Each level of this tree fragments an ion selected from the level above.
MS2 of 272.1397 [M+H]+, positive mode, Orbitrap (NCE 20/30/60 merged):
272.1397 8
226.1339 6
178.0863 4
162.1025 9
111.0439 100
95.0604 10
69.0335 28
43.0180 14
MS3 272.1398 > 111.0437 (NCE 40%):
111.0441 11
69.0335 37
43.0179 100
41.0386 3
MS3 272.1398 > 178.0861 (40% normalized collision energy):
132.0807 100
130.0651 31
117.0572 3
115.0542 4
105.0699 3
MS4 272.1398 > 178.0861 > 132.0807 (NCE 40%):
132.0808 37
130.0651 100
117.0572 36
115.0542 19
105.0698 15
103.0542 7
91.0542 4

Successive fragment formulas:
C15H18N3O2+ -(C9H11N3)-> C6H7O2+
Molecular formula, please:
C15H17N3O2
What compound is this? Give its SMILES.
CC1=C(C(=O)N(C)Cc2nc3ccccc3[nH]2)CCO1
